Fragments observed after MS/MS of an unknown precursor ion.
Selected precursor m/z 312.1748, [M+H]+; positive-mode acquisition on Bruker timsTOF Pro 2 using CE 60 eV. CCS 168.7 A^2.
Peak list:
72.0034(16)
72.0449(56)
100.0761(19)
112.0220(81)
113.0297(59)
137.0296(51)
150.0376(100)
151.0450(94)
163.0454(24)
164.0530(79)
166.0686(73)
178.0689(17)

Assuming [M+H]+, what neutral mass results? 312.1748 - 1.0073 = 311.1675 Da.
Entry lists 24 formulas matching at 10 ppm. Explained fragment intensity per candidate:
C15H25N3O2S +2.5 ppm, 100%
C12H23F2N3O4 +6.0 ppm, 86%
C17H23F2NO2 -6.9 ppm, 86%
C15H25N3O2S was retained as the molecular formula: +2.5 ppm, RDBE 5, best fragment agreement.
Diagnostic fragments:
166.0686 C9H12NS+, loss of C6H14N2O2
164.0530 C9H10NS+, loss of C6H16N2O2
151.0450 C8H9NS+, loss of C7H17N2O2
150.0376 C8H8NS+, loss of C7H18N2O2
112.0220 C5H6NS+, loss of C10H20N2O2
Fragment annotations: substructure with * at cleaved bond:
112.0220 *Cc1nc(C)cs1
Identified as CCN(CC)C(=O)N1CCC(O)(Cc2nc(C)cs2)CC1 (molecular formula C15H25N3O2S).
